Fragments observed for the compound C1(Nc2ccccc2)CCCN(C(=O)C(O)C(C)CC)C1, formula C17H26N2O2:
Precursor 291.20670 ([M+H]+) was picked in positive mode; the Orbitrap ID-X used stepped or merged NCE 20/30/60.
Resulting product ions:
# over 30%
84.08035	198.14844
# 5 to 30%
56.04920	94.06469	112.07527	291.20656
# up to 5%
45.03330	55.05399
